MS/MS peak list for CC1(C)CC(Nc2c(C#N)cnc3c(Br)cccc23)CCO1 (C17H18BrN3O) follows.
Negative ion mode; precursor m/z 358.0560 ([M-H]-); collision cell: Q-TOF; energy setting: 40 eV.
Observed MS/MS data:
[78.919, 7.2] "Br-", [166.041, 8.3] "C10H4N3-", [230.957, 13.0] "C10H4BrN2-"
[243.952, 4.4] "C10H3BrN3-", [245.968, 100.0] "C10H5BrN3-", [271.984, 22.7] "C12H7BrN3-"
[358.058, 99.0] "C17H17BrN3O-"
Ion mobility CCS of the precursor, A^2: 176.8
